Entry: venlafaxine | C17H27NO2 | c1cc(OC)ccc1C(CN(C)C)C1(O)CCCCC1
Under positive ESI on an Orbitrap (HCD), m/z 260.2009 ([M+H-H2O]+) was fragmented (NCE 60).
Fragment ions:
(42.034 | 24) [C2H4N+]
(58.065 | 999) [C3H8N+]
(79.054 | 61) [C6H7+]
(81.069 | 38) [C6H9+]
(91.054 | 233) [C7H7+]
(95.049 | 30) [C6H7O+]
(107.049 | 24) [C7H7O+]
(109.065 | 25) [C7H9O+]
(115.054 | 26) [C9H7+]
(117.069 | 26) [C9H9+]
(121.064 | 376) [C8H9O+]
(132.057 | 29) [C9H8O+]
(135.080 | 26) [C9H11O+]
(144.057 | 21) [C10H8O+]
(147.080 | 71) [C10H11O+]
(158.072 | 39) [C11H10O+]
(159.080 | 28) [C11H11O+]
(162.091 | 21) [C10H12NO+]
